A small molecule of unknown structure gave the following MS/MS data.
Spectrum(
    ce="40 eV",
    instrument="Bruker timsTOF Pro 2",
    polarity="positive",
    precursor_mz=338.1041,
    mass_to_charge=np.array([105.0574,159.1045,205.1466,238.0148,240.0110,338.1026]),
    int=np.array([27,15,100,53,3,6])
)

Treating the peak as [M+H]+ leaves a neutral of 338.1041 - 1.0073 = 337.0968 Da.
77 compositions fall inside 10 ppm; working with C14H18F3NO3S (+2.6 ppm; RDBE 5).
Consistent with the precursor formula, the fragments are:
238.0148 C8H7F3NO2S+, loss of C6H12O
205.1466 C13H19NO+, loss of CF3O2S
159.1045 C11H13N+, loss of C3H6F3O3S
105.0574 C7H7N+, loss of C7H12F3O3S
Matched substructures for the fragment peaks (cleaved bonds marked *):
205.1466 *c1ccc(N2CCC(OCC)CC2)cc1
159.1045 *c1ccc(N2CCC(*)CC2)cc1
Answer: C14H18F3NO3S, CCOC1CCN(c2ccc(S(=O)(=O)C(F)(F)F)cc2)CC1
